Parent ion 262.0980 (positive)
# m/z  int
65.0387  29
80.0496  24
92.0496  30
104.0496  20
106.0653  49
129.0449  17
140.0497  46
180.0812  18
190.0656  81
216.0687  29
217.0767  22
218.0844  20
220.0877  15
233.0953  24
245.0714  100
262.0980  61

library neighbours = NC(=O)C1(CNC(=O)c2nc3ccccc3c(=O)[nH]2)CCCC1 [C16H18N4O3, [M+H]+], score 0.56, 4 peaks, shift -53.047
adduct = [M+H]+
formula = C16H11N3O
fragments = 245.0714 C16H9N2O+; 233.0953 C15H11N3+; 218.0844 C15H10N2+; 217.0767 C15H9N2+; 216.0687 C15H8N2+
neutral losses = H3N (ammonia) to 245.0714
class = Benzoxazines / Phenoxazines
smiles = N=c1cc2oc3cc(N)ccc3nc-2c2ccccc12
instrument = Orbitrap ID-X
collision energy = NCE 75%
